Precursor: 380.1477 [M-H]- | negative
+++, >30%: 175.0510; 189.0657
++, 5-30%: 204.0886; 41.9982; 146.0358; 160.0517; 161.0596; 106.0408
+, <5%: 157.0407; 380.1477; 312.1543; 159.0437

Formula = C18H19N7O3
Fragments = 204.0886 C9H10N5O-, 189.0657 C8H7N5O-, 175.0510 C9H7N2O2-, 160.0517 C8H6N3O-, 159.0437 C8H5N3O-, 157.0407 C9H5N2O-, 41.9982 CNO-
Diagnostic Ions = 41.9982 = cyanate
Smiles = COc1ccc(NC(=O)NCc2cccc(C(N)=O)c2)cc1-n1nnnc1C
Instrument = Orbitrap ID-X
Collision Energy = merged NCE 20/30/60
